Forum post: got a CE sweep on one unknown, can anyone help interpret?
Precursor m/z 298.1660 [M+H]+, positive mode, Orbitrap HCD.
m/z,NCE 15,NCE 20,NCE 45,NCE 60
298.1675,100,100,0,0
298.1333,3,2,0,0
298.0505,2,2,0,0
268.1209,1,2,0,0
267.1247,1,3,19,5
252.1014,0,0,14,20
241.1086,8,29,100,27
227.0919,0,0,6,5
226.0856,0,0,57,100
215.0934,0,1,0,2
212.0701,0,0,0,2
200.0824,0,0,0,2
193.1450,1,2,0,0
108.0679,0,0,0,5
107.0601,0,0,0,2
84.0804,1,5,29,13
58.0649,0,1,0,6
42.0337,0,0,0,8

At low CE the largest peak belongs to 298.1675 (C16H20N5O+); by high CE, 226.0856 (C12H10N4O+) is largest.
Formula	C16H19N5O
Smiles	CN1CCN(c2cc3c(nn2)Oc2ccccc2N3C)CC1
Name	Pipofezine
